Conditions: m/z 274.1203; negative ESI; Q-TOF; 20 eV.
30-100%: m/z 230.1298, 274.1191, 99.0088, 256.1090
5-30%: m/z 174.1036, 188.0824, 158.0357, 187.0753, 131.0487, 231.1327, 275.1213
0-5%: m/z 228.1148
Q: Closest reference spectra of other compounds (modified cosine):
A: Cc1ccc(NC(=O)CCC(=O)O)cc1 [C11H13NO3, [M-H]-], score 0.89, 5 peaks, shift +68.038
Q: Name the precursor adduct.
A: [M-H]-
Q: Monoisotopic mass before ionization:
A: 275.1270
Q: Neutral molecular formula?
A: C14H17N3O3
Q: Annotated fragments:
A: 256.1090 C14H14N3O2-, 230.1298 C13H16N3O-, 188.0824 C10H10N3O-, 174.1036 C10H12N3-, 99.0088 C4H3O3-
Q: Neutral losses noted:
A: H2O (water) to 256.1090, CO2 (carbon dioxide) to 230.1298
Q: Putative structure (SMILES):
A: CC(C)n1cc2ccc(NC(=O)CCC(=O)O)cc2n1
